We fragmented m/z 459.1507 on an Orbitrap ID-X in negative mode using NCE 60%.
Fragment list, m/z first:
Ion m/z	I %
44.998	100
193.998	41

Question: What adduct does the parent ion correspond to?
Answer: [M+HCOO]-
Question: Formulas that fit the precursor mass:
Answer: C19H17F3N8 (-0.8 ppm), C12H23F5N4O6 (-3.1 ppm), C13H22ClF3N8O2 (+4.5 ppm); 80 CHNOPSFCl formulas within 5 ppm
Question: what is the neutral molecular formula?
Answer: C19H17F3N8
Question: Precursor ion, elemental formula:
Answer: C20H18F3N8O2-
Question: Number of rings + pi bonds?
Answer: 14
Question: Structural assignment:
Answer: FC(F)(F)c1nnc2ccc(N3CCCN(c4cnc5ccccc5n4)CC3)nn12
